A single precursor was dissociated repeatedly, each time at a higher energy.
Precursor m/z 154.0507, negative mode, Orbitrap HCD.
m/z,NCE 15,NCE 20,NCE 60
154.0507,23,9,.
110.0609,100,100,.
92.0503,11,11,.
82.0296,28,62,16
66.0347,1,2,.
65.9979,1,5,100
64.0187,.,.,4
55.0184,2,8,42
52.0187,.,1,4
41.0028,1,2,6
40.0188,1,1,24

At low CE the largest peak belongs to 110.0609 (C6H8NO-); by high CE, 65.9979 (C3NO-) is largest.
Question: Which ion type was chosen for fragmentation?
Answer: [M-H]-
Question: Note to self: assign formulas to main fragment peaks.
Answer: 110.0609 C6H8NO-; 92.0503 C6H6N-; 82.0296 C4H4NO-; 65.9979 C3NO-
Question: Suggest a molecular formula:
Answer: C7H9NO3
Question: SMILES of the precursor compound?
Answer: CCc1noc(C)c1C(=O)O
